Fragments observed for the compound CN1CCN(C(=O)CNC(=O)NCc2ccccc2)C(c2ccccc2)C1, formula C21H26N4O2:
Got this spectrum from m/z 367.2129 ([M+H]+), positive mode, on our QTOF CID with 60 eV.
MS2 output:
72.0446 58 C3H6NO+,
91.0542 28 C7H7+,
99.0547 2 C4H7N2O+,
101.0710 23 C4H9N2O+,
103.0557 2 C8H7+,
105.0699 14 C8H9+,
115.0541 4 C9H7+,
117.0703 8 C9H9+,
118.0664 4 C8H8N+,
119.0732 31 C8H9N+,
127.0507 17 C5H7N2O2+,
129.0707 4 C10H9+,
132.0800 4 C9H10N+,
133.0888 3 C9H11N+,
134.0971 100 C9H12N+,
144.0813 2 C10H10N+,
158.0959 5 C11H12N+,
160.1128 15 C11H14N+,
177.1398 6 C11H17N2+
CCS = 185.2
